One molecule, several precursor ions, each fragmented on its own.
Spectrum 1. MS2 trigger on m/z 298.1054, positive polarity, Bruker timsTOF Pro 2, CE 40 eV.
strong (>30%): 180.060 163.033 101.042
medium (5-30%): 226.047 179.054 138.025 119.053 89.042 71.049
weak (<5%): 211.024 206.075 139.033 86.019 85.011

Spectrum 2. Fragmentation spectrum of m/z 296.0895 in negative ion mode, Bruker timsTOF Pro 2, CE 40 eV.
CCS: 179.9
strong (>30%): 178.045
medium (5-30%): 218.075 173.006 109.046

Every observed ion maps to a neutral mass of 297.0981 from 298.1054 as [M+H]+, 297.0968 from 296.0895 as [M-H]-.
Neutral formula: C13H19N3OS2
Fragment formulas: from the [M+H]+ precursor, 180.060 C8H10N3S+; 163.033 C8H7N2S+; 119.053 C5H11OS+; 101.042 C5H9S+; 89.042 C4H9S+
Compound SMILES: CSCC(CCO)Nc1nc(C)nc2scc(C)c12
